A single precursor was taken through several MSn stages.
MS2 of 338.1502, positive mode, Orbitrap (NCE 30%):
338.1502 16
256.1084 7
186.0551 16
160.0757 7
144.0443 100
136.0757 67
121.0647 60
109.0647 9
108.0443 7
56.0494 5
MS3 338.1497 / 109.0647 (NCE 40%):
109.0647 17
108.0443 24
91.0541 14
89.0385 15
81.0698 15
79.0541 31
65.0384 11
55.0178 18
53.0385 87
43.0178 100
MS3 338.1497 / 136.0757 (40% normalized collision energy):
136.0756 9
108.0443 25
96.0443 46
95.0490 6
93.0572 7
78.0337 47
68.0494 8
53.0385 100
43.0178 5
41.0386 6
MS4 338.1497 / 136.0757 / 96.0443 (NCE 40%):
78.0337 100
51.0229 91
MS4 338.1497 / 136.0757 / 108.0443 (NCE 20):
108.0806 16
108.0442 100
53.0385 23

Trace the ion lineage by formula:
C19H20N3O3+, minus C11H10N2O2 gives C8H10NO+, minus C3H4 gives C5H6NO+
C19H20N3O3+, minus C11H10N2O2 gives C8H10NO+, minus C2H4 gives C6H6NO+
Q: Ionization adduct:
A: [M+H]+
Q: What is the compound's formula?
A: C19H19N3O3
Q: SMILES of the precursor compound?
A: CCC(=NNC(=O)c1c(-c2ccccc2)noc1C)c1ccc(C)o1
